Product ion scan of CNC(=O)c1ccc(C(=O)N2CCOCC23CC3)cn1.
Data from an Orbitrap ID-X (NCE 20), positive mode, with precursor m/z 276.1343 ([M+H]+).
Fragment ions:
98.060/4 C5H8NO+
163.050/4 C8H7N2O2+
189.102/5 C11H13N2O+
207.077/2 C10H11N2O3+
235.108/3
258.124/27 C14H16N3O2+
276.134/100 C14H18N3O3+
